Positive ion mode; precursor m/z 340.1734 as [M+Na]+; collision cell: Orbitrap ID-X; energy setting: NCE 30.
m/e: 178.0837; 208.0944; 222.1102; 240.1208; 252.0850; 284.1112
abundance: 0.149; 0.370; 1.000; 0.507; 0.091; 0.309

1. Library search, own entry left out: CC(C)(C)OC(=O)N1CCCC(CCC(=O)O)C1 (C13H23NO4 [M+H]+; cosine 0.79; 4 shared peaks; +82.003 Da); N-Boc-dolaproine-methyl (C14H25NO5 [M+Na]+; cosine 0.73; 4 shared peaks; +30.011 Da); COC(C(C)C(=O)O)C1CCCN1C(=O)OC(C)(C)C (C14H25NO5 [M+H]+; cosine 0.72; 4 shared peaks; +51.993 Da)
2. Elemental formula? C15H27NO6
3. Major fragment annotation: 284.1112 C11H19NNaO6+; 240.1208 C10H19NNaO4+; 222.1102 C10H17NNaO3+; 208.0944 C9H15NNaO3+; 178.0837 C8H13NNaO2+
4. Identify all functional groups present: carboxylic acid, methoxy, carbamate, pyrrolidine
5. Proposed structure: CC(C)(C)OC(=O)N1CCCC1C(OCOC)C(C)C(=O)O
6. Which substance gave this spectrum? Monomethyl auristatin E intermediate-2
